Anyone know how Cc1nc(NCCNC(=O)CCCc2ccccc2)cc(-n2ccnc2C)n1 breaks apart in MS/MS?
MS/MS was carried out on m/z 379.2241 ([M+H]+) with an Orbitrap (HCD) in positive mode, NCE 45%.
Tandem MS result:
91.054	31
129.070	20
147.080	30
190.108	78
190.123	46
216.124	100
233.151	75
379.224	100
